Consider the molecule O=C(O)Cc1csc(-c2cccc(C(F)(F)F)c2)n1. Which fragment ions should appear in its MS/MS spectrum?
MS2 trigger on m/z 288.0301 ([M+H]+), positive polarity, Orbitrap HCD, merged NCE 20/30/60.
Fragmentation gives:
m/z: 44.9792, 70.9947, 172.0368, 242.0244, 260.0347, 288.0300
Height: 21, 66, 3, 100, 5, 24
label: -, -, -, C11H7F3NS+, C11H9F3NOS+, C12H9F3NO2S+
